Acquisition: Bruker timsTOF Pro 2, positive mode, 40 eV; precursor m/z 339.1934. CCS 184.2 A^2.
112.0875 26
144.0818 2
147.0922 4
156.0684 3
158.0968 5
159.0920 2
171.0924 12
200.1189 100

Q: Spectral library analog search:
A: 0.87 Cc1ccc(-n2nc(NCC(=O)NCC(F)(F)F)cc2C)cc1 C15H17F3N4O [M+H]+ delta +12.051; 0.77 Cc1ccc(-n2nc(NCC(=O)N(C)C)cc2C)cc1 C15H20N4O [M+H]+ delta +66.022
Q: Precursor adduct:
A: [M+H]+
Q: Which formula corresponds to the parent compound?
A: C18H22N6O
Q: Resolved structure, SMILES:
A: Cc1ccc(-n2nc(NCC(=O)Nc3cc(C)nn3C)cc2C)cc1
